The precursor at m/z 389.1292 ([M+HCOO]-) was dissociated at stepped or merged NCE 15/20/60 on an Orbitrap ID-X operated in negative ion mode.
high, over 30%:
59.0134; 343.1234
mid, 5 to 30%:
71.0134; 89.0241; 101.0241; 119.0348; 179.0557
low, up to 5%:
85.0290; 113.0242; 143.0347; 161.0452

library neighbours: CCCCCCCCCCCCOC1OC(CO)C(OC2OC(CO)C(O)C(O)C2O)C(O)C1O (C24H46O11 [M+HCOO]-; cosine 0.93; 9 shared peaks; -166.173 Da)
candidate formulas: C11H26Cl2N6S (-2.0 ppm), C12H24O11 (-2.5 ppm), C14H27ClFO4P (-2.8 ppm); 32 CHNOPSFCl formulas within 5 ppm
formula: C12H24O11
fragments: 343.1234 C12H23O11-, 179.0557 C6H11O6-, 119.0348 C4H7O4-, 101.0241 C4H5O3-, 89.0241 C3H5O3-, 85.0290 C4H5O2-, 71.0134 C3H3O2-, 59.0134 C2H3O2-
neutral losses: CH2O2 (formic acid from the adduct) to 343.1234
diagnostic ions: 113.0242 = hexuronic-acid or hexose ring fragment; 59.0134 = acetate or sugar cross-ring ion
class: Fatty Acyls / Fatty acyl glycosides
np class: Carbohydrates > Saccharides
smiles: OC(CO)C(O)C(OC1OC(CO)C(O)C(O)C1O)C(O)CO
